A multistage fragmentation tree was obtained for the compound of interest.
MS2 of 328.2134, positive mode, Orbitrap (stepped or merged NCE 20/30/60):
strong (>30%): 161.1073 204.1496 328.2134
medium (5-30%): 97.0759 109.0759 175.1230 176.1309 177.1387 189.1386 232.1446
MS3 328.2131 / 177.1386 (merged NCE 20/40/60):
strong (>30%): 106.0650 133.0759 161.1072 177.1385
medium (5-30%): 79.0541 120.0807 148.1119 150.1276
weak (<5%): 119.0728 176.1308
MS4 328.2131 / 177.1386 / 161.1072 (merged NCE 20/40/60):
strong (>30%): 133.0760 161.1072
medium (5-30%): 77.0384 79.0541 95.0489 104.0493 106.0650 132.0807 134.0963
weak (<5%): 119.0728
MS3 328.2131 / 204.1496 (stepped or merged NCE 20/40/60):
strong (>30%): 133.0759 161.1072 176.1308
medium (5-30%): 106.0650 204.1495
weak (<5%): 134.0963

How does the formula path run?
C18H26N5O+, minus C7H9N3O gives C11H17N2+, minus CH4 gives C10H13N2+
C18H26N5O+, minus C6H8N2O gives C12H18N3+
Adduct: [M+H]+
Formula: C18H25N5O
Smiles: CCN(CC)c1ccc(C=NNC(=O)Cn2nc(C)cc2C)cc1
